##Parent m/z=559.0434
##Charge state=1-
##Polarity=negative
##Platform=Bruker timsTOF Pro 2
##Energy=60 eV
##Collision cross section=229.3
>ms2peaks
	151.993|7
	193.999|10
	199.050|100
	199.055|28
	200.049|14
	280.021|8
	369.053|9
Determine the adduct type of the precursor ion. [2M-H]-. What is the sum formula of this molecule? C12H9ClN2O4. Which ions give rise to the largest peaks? 199.050 C11H7N2O2-, 151.993 C7H3ClNO-. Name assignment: 2-chloro-5-(3-methyl-1,2-oxazole-5-amido)benzoic acid. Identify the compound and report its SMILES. Clc1ccc(NC(=O)c2cc(C)no2)cc1C(=O)O.
